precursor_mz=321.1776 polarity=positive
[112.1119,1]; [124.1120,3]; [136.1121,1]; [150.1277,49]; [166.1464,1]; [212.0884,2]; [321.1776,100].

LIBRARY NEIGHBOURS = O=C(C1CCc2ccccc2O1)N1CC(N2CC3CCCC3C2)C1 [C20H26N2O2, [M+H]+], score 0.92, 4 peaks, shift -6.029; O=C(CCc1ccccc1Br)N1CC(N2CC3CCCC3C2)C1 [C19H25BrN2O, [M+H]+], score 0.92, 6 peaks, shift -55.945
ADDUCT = [M+H]+
NEUTRAL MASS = 320.1700
FORMULA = C18H22F2N2O
SMILES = O=C(Cc1ccc(F)cc1F)N1CC(N2CC3CCCC3C2)C1
INSTRUMENT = Orbitrap ID-X
COLLISION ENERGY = NCE 20
